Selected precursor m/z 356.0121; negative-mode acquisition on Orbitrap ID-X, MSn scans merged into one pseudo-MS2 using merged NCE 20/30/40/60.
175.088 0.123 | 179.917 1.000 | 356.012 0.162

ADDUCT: [M-H]-
FORMULA: C15H14Cl3N3O
FRAGMENTS: 179.917 C5HCl3N-, 175.088 C10H11N2O-
SMILES: Cc1ccnc(C(C)C)c1NC(=O)c1cc(Cl)c(Cl)nc1Cl
